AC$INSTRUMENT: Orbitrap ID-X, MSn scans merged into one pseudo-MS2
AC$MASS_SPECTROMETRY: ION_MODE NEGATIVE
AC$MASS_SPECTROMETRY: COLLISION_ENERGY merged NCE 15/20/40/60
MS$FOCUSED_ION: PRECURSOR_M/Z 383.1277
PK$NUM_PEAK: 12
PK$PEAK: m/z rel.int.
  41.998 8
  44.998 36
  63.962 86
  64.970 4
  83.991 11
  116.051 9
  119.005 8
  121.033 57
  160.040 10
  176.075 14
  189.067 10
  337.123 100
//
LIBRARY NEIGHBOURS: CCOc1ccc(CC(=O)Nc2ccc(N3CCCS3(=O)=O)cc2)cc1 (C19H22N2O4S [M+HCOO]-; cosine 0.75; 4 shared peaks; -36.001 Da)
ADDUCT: [M+HCOO]-
NEUTRAL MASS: 338.1300
CANDIDATE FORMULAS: C15H24ClFO5 (-0.4 ppm), C14H24F2N2OS2 (-0.9 ppm), C16H22N2O4S (-1.6 ppm); 34 CHNOPSFCl formulas within 5 ppm
FORMULA: C16H22N2O4S
PRECURSOR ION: C17H23N2O6S-
FRAGMENTS: 337.123 C16H21N2O4S-; 176.075 C7H14NO2S-; 121.033 C4H9O2S-; 83.991 C3H2NS-; 63.962 O2S-
SMILES: CC(C)CS(=O)(=O)C1CN(C(=O)CNC(=O)c2ccccc2)C1
